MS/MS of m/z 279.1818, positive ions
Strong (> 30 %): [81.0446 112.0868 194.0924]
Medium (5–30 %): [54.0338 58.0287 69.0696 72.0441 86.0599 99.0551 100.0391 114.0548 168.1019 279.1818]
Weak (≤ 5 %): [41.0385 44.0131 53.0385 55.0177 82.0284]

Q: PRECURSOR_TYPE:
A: [M+H]+
Q: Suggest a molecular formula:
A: C14H22N4O2
Q: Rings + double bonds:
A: 6
Q: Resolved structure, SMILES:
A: CN(Cc1ccn[nH]1)C(=O)CCC(=O)NC1CCCC1
Q: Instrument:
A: Orbitrap ID-X, MSn scans merged into one pseudo-MS2
Q: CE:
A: merged NCE 15/20/40/60
